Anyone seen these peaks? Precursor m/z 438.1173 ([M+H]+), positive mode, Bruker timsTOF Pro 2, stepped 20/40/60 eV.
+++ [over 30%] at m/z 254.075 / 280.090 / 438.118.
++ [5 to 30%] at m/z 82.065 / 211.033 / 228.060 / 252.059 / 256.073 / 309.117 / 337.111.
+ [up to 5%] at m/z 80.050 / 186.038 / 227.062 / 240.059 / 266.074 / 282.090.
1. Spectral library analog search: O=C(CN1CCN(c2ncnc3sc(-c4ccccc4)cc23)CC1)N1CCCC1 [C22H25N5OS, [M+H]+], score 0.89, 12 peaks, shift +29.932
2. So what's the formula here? C20H19N7OS2
3. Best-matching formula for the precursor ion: C20H20N7OS2+
4. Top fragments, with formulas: 309.117 C17H17N4S+; 280.090 C16H14N3S+; 254.075 C14H12N3S+
5. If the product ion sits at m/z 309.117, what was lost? C3H3N3OS
6. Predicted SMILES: C1CN(c2ncnc3sc(-c4ccccc4)cc23)CCN1CC(=O)Nc1nncs1
